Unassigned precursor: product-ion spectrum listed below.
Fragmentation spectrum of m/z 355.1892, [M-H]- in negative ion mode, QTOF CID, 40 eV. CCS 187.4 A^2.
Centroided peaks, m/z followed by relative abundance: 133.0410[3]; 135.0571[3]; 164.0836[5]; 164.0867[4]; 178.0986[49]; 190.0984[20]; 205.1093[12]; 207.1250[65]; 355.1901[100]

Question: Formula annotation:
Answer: C18H24N6O2
Question: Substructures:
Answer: amide; pyrrolidine; pyrazole; pyrimidine
Question: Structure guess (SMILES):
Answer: CN(C)c1nc(O)cc(C2CCN(C(=O)c3cnn(C)c3C3CC3)C2)n1
